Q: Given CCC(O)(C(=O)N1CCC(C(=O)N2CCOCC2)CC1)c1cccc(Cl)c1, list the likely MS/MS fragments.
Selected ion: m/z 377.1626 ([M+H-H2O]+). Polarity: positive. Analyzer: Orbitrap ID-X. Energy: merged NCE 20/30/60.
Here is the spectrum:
tall (> 30 %): 115.0541 [C9H7+],116.0619 [C9H8+],151.0308 [C9H8Cl+],179.0257 [C10H8ClO+]
medium (5–30 %): 82.0648 [C5H8N+],84.0805 [C5H10N+],88.0755 [C4H10NO+],112.0755 [C6H10NO+],133.0648 [C9H9O+],143.0603,197.1282 [C10H17N2O2+],199.1438 [C10H19N2O2+],377.1625 [C20H26ClN2O3+]
short (≤ 5 %): 181.1330 [C10H17N2O+],262.0985 [C15H17ClNO+],290.0944 [C16H17ClNO2+]
